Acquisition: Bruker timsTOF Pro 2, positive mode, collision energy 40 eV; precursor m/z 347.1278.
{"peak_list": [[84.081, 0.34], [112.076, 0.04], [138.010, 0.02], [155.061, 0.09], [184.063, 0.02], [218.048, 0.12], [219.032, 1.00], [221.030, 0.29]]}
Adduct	[M+H]+
Formula	C17H19ClN4O2
Smiles	Cc1cn(-c2ccccc2Cl)nc1C(=O)NC1CCCCNC1=O
